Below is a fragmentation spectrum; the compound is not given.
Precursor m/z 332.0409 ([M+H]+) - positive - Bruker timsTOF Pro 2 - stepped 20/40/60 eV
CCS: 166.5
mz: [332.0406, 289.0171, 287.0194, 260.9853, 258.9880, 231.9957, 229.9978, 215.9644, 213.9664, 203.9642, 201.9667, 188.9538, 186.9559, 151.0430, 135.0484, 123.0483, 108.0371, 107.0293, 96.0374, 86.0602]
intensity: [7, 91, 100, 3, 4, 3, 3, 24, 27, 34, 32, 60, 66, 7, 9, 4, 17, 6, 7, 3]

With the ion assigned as [M+H]+, the free molecule has mass 332.0409 - 1.0073 = 331.0336.
Allowing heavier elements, C12H15BrFN3O2 fits at +1.4 ppm (RDBE 6).
Annotated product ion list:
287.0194 C11H13BrFN2O+, loss of formamide (or NH3 + CO) (CH3NO)
213.9664 C8H6BrFN+, loss of C4H10N2O2
201.9667 C7H6BrFN+, loss of C5H10N2O2
186.9559 C7H5BrF+, loss of C5H11N3O2
151.0430 C8H6FNO+, loss of C4H10BrN2O
135.0484 C8H6FN+, loss of C4H10BrN2O2
96.0374 C6H5F+, loss of C6H11BrN3O2
Suggested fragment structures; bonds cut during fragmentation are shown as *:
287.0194 *C(NCC(=O)N(C)C)c1ccc(Br)cc1F
213.9664 *CNC(*)c1ccc(Br)cc1F
201.9667 *NC(*)c1ccc(Br)cc1F
186.9559 *C(*)c1ccc(Br)cc1F
Our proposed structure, CN(C)C(=O)CNC(C(N)=O)c1ccc(Br)cc1F, matches the formula C12H15BrFN3O2.
